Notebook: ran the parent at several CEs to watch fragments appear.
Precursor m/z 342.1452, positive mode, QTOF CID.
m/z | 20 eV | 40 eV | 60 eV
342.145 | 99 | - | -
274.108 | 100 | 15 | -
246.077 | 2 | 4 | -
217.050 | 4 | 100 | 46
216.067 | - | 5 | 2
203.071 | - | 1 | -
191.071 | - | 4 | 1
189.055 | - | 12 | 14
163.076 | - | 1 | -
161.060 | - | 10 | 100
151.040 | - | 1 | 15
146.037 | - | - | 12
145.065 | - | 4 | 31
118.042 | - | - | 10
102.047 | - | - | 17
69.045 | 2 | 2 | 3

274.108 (C15H16NO4+) dominates at low energy and 161.060 (C10H9O2+) at high energy.
{"adduct": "[M+H]+", "fragments": "274.108 C15H16NO4+; 217.050 C12H9O4+; 189.055 C11H9O3+; 161.060 C10H9O2+; 145.065 C10H9O+; 102.047 C8H6+", "formula": "C18H19N3O4", "smiles": "COc1ccc2c(CC(=O)NCCCn3ccnc3)cc(=O)oc2c1"}
